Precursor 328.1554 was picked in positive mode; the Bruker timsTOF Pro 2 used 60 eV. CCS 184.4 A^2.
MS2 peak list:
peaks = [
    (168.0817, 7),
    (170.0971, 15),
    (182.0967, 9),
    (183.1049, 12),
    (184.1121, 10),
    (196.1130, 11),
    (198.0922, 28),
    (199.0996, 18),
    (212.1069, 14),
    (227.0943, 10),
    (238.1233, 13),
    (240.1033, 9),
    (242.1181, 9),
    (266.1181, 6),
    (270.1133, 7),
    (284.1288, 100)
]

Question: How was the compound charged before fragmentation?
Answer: [M+H]+
Question: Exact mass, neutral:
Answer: 327.1471
Question: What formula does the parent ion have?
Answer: C19H22NO4+
Question: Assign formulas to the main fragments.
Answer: 284.1288 C17H18NO3+; 212.1069 C14H14NO+; 199.0996 C13H13NO+; 198.0922 C13H12NO+; 170.0971 C12H12N+
Question: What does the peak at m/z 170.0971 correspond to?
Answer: C12H12N+
Question: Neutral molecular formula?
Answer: C19H21NO4
Question: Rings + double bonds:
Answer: 10
Question: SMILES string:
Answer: COc1cc(C)c(-c2cncc(C3OCCC3C(=O)O)c2)cc1C
